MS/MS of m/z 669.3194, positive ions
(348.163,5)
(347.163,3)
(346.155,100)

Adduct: [2M+Na]+
Formula: C16H22FN3O3
Precursor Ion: C32H44F2N6NaO6+
Instrument: Bruker timsTOF Pro 2
Collision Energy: 60 eV
Ccs: 243.6
